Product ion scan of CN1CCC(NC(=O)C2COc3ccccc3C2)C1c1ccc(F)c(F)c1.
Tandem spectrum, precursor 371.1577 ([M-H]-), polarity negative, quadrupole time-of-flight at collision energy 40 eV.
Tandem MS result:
strong (>30%): 133.0660 147.0451
medium (5-30%): 113.0215 119.0510
weak (<5%): 146.0610 371.1570
Collision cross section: 191.0
